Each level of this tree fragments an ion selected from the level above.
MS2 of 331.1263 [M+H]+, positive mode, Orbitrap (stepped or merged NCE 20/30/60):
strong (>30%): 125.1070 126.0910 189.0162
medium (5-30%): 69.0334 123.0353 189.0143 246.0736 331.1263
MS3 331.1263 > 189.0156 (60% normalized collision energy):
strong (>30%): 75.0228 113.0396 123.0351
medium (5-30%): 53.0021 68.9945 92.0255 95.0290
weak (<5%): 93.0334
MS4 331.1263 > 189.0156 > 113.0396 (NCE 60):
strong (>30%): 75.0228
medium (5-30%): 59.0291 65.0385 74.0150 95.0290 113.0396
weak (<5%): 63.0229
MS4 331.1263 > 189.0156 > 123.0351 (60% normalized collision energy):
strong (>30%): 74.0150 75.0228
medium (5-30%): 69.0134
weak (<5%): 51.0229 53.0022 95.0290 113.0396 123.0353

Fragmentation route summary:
C15H18F3N2O3+ -(C7H14N2O)-> C8H4F3O2+
Q: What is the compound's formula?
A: C15H17F3N2O3
Q: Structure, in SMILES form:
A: CC(CN1CCCC1=O)NC(=O)c1ccc(OC(F)(F)F)cc1
